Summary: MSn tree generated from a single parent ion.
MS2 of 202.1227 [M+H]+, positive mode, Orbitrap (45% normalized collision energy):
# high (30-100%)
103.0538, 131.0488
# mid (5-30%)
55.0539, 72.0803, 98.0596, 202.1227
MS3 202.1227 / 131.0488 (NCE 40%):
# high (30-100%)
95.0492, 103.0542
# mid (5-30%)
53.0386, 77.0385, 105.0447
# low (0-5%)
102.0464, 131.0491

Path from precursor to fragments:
C13H16NO+, minus C4H9N gives C9H7O+
Q: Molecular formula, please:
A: C13H15NO
Q: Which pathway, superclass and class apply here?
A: Alkaloids > Lysine alkaloids
Q: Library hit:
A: 1-Cinnamoylpyrrolidine
Q: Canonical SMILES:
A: O=C(C=Cc1ccccc1)N1CCCC1
